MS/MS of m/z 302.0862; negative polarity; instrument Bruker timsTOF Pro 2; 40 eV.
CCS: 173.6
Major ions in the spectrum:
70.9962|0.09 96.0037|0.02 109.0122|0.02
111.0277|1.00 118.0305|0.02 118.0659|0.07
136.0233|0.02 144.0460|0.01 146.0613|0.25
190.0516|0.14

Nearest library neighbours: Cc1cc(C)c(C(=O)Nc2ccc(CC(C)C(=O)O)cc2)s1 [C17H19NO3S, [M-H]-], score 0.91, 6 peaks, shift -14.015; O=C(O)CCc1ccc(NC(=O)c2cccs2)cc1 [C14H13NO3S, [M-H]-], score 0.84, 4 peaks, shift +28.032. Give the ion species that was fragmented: [M-H]-. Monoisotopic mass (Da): 303.0929. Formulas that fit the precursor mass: C16H17NO3S (+1.9 ppm), C7H22N5O2PS2 (-5.9 ppm), C9H14FN7O2S (+6.9 ppm), C16H14FNO4 (+9.2 ppm); 45 CHNOPSFCl formulas within 10 ppm. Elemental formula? C16H17NO3S. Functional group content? carboxylic acid, amide, benzene ring, thiophene. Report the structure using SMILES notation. Cc1cc(C)c(C(=O)Nc2cccc(CCC(=O)O)c2)s1.
